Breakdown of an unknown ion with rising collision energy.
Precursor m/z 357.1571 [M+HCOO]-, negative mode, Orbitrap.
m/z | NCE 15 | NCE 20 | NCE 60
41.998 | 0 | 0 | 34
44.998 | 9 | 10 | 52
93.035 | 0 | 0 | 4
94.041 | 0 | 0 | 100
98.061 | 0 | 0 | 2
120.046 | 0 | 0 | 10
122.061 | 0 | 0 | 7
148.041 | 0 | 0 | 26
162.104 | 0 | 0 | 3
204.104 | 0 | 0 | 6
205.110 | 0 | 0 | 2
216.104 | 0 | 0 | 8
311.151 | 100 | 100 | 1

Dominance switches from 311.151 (C17H19N4O2-) to 94.041 (C4H4N3-) across the collision energy range.
For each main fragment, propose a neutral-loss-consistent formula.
311.151 C17H19N4O2-; 148.041 C8H6NO2-; 94.041 C4H4N3-; 41.998 CNO-
Elemental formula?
C17H20N4O2
Report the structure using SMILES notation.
O=C(NCc1cccc(O)c1)C1CCN(c2cnccn2)CC1
